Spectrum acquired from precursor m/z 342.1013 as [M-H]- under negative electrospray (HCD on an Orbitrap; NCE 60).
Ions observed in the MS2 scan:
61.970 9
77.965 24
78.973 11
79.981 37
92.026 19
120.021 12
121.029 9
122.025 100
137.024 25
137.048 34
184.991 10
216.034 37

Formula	C15H21NO6S
Smiles	COc1ccc(OC)c(S(=O)(=O)NC2(CC(=O)O)CCCC2)c1
